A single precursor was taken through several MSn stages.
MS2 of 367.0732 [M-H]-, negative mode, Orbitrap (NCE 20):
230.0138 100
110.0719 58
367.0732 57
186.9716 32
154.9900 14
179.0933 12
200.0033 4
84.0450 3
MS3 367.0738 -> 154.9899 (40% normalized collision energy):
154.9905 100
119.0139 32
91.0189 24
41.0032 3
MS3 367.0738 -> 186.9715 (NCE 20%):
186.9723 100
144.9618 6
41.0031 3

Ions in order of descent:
C16H17Cl2N4O2- -(C8H12N4O)-> C8H5Cl2O-
Q: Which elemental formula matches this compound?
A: C16H18Cl2N4O2
Q: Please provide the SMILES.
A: Cc1cc(NC(=O)N2CCOC(c3ccc(Cl)c(Cl)c3)C2)n(C)n1
Q: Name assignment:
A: 2-(3,4-dichlorophenyl)-N-(1,3-dimethyl-1H-pyrazol-5-yl)morpholine-4-carboxamide
